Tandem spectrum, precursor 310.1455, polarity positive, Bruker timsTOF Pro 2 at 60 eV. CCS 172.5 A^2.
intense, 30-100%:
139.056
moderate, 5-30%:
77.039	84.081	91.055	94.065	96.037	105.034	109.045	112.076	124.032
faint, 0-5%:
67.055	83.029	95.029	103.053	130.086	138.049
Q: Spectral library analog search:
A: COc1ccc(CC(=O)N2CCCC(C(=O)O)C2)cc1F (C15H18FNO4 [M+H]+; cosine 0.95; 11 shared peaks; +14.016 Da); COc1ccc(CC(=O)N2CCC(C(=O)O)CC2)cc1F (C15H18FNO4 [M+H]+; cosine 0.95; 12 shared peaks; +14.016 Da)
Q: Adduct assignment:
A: [M+H]+
Q: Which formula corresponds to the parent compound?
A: C16H20FNO4
Q: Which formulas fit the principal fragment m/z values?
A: 139.056 C8H8FO+; 84.081 C5H10N+; 77.039 C6H5+
Q: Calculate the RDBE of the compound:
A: 7
Q: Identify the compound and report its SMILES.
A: COc1ccc(CCC(=O)N2CCC(C(=O)O)CC2)cc1F
